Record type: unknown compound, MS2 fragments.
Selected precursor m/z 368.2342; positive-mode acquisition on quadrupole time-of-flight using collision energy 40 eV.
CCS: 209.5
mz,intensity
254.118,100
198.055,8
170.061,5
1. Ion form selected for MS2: [M+H]+
2. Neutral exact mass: 367.2260
3. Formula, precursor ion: C22H30N3O2+
4. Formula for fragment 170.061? C11H8NO+
5. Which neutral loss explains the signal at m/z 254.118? C6H14N2
6. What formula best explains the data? C22H29N3O2
7. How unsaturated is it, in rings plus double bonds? 10
8. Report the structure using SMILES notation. CNCC1CCN(C(=O)c2ccc(Oc3ccc(C(C)(C)C)cc3)nc2)C1
